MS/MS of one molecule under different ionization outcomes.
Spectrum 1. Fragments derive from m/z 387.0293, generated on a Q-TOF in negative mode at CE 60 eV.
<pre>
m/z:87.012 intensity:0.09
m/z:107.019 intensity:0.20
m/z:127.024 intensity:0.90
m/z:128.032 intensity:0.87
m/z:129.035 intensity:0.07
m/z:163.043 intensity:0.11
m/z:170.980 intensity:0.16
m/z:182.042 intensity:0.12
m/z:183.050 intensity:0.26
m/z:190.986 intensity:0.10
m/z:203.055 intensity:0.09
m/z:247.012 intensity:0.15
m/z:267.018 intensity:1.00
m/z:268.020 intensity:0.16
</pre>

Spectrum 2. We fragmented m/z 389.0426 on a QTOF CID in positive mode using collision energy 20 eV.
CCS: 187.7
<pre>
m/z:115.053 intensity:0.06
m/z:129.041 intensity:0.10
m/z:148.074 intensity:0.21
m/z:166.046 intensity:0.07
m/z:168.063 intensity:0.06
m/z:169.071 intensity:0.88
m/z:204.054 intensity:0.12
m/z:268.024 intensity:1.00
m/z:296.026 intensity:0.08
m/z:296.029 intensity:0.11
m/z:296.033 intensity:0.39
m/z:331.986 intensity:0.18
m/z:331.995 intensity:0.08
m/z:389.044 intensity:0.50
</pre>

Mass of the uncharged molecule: 388.0366 from 387.0293 as [M-H]-; 388.0353 from 389.0426 as [M+H]+.
- Which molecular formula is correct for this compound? C15H14F2N2O4S2
- For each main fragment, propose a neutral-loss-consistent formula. from the [M+H]+ precursor, 331.986 C12H8F2NO4S2+; 268.024 C12H8F2NO2S+
- Proposed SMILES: O=S(=O)(Nc1c(F)cccc1F)c1ccc(S(=O)(=O)NC2CC2)cc1
- Exam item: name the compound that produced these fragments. N1-cyclopropyl-N4-(2,6-difluorophenyl)benzene-1,4-disulfonamide
